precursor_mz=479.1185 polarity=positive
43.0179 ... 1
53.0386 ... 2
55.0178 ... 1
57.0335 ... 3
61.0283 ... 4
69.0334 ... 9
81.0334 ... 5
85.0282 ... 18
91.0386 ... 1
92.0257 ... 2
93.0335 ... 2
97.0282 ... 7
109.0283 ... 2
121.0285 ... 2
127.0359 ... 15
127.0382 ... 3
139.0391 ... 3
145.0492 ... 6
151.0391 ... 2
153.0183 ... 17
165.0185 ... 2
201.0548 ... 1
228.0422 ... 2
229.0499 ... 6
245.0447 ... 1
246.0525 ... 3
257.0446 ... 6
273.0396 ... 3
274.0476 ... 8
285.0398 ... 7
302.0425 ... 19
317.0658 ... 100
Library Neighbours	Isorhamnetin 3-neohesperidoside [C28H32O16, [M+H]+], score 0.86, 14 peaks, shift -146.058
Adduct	[M+H]+
Candidate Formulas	C22H22O12 (+0.2 ppm), C17H24F5N2O4PS (-0.5 ppm), C21H20F2N4O5S (-2.1 ppm), C19H19F5N4O3S (+3.0 ppm), C20H28Cl2N2O5S (+3.4 ppm); 222 CHNOPSFCl formulas within 5 ppm
Formula	C22H22O12
Fragments	317.0658 C16H13O7+, 302.0425 C15H10O7+, 85.0282 C4H5O2+
Diagnostic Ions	153.0183 = flavonoid A-ring RDA ion (1,3A+)
Class	Flavonoid glycosides
Np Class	Shikimates and Phenylpropanoids / Flavonoids / Flavonols
Smiles	COc1cc(-c2oc3cc(O)cc(O)c3c(=O)c2OC2OC(CO)C(O)C(O)C2O)ccc1O
Name	isorhamnetin-3-O-glucoside
Reported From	Ginkgo biloba, Brassica rapa, among others
Instrument	Orbitrap ID-X
Collision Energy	stepped or merged NCE 15/20/60
